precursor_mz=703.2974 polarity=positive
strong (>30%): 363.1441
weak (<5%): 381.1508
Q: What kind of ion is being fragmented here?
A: [2M+Na]+
Q: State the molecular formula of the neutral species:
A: C18H20N4O3
Q: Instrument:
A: Bruker timsTOF Pro 2
Q: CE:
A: 40 eV
Q: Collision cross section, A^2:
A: 256.4
